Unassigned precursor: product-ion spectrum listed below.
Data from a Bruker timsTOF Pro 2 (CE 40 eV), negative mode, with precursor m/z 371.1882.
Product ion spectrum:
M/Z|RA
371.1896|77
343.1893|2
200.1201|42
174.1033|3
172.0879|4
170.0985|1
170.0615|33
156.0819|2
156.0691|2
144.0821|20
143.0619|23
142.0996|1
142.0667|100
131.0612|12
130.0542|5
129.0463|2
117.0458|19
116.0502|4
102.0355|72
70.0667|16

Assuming [M-H]-, what neutral mass results? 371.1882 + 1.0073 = 372.1955 Da.
Of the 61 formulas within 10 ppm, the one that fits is C23H24N4O (+1.2 ppm, RDBE 14).
Top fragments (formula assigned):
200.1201 C12H14N3-, loss of C11H9NO
170.0615 C11H8NO-, loss of C12H15N3
144.0821 C10H10N-, loss of C13H13N3O
143.0619 C9H7N2-, loss of C14H16N2O
142.0667 C10H8N-, loss of C13H15N3O
131.0612 C8H7N2-, loss of C15H16N2O
117.0458 C7H5N2-, loss of C16H18N2O
102.0355 C7H4N-, loss of C16H19N3O
70.0667 C4H8N-, loss of C19H15N3O
Fragmentation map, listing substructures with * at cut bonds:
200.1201 *N1CCCN(c2ccccc2C#N)CC1
170.0615 *C(=O)Cc1c[nH]c2c(C)cccc12
144.0821 *Cc1c[nH]c2c(C)cccc12
142.0667 *Cc1c[nH]c2c(C)cccc12
The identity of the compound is Cc1cccc2c(CC(=O)N3CCCN(c4ccccc4C#N)CC3)c[nH]c12, formula C23H24N4O.
